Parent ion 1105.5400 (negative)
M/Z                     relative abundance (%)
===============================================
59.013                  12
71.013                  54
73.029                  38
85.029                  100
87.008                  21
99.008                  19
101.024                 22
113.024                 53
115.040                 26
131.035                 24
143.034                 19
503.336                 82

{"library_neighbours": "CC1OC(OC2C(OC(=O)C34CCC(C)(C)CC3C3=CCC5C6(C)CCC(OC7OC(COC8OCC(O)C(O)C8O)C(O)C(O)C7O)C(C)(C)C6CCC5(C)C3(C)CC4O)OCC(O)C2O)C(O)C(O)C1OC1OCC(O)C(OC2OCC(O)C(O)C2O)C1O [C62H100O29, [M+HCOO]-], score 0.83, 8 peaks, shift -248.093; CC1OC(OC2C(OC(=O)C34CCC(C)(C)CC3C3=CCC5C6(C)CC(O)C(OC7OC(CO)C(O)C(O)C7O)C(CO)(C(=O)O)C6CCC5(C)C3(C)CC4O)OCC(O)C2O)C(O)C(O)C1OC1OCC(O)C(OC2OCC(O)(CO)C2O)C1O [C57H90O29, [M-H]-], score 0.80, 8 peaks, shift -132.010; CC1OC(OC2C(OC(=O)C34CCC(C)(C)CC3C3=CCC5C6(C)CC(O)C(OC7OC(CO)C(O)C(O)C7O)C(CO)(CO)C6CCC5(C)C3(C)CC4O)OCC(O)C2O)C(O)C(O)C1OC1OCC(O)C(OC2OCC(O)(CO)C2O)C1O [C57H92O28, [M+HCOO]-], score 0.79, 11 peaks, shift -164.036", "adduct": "[M+HCOO]-", "formula": "C52H84O22", "fragments": "503.336 C30H47O6-, 85.029 C4H5O2-, 71.013 C3H3O2-", "diagnostic_ions": "113.024 = hexuronic-acid or hexose ring fragment; 59.013 = acetate or sugar cross-ring ion", "groups": "ester, alcohol, glycoside", "smiles": "CC1OC(OC2C(O)COC(OC3C(C)OC(OC4C(OC(=O)C56CCC(C)(C)CC5C5=CCC7C8(C)CC(O)C(O)C(C)(CO)C8C(O)CC7(C)C5(C)CC6)OCC(O)C4O)C(O)C3O)C2O)C(O)C(O)C1O", "instrument": "Orbitrap ID-X", "collision_energy": "NCE 15/20/60 merged"}
